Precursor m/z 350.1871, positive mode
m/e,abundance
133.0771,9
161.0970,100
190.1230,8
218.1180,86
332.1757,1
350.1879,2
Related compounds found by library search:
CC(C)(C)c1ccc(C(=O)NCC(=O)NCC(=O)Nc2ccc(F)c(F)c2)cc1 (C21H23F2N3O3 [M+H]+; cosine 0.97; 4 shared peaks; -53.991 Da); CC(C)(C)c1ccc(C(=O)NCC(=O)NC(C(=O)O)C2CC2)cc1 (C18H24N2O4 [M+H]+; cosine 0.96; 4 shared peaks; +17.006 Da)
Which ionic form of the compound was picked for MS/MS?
[M+H]+
Give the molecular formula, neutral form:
C21H23N3O2
Annotation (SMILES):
CC(C)(C)c1ccc(C(=O)NCC(=O)Nc2ccccc2CC#N)cc1
Which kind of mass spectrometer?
Bruker timsTOF Pro 2
Collision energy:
20 eV
CCS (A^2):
191.1
